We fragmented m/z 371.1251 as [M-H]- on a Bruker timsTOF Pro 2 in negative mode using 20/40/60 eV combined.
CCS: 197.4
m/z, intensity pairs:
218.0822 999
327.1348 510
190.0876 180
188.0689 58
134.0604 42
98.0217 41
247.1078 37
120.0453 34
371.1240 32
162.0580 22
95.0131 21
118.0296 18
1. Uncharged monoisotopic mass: 372.1321
2. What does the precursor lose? CO2 (carbon dioxide) to 327.1348
3. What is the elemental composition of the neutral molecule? C19H20N2O6
4. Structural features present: carboxylic acid; amide; lactam; methoxy; benzene ring; furan
5. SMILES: COc1ccc(CNC(=O)C2CC(=O)N(Cc3ccco3)C2)cc1C(=O)O
6. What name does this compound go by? 5-[({1-[(furan-2-yl)methyl]-5-oxopyrrolidin-3-yl}formamido)methyl]-2-methoxybenzoic acid
